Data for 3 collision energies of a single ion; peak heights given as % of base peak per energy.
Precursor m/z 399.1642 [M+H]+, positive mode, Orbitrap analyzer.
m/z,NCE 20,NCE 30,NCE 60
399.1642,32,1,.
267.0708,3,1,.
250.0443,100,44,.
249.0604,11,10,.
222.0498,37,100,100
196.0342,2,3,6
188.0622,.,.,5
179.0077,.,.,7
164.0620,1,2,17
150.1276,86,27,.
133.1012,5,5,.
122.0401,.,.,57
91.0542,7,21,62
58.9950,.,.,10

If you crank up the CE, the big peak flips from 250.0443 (C11H9FN3OS+) to 222.0498 (C10H9FN3S+).
Formula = C21H23FN4OS
Smiles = CC(CCc1ccccc1)NC(=O)C(C)Sc1n[nH]c(-c2ccccc2F)n1
